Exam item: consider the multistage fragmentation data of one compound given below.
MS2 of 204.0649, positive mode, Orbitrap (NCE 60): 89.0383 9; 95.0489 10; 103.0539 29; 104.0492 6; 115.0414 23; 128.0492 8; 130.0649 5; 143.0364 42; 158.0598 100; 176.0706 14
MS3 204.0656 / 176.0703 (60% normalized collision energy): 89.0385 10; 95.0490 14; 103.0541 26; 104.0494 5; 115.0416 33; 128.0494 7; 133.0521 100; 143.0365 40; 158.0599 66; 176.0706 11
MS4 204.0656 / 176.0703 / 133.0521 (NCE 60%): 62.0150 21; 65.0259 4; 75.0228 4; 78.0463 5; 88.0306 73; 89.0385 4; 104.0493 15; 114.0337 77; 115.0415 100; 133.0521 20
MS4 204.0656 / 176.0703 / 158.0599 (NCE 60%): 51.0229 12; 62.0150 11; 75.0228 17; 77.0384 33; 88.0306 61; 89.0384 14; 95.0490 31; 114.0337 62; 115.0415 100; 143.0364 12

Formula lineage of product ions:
C11H10NO3+, minus CO gives C10H10NO2+, minus C2H3O gives C8H7NO+
C11H10NO3+, minus CO gives C10H10NO2+, minus H2O gives C10H8NO+
Question: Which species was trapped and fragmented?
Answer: [M+H]+
Question: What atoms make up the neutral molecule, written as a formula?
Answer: C11H9NO3
Question: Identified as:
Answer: 6-methoxyquinoline-2-carboxylic Acid
Question: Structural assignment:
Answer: COc1ccc2nc(C(=O)O)ccc2c1
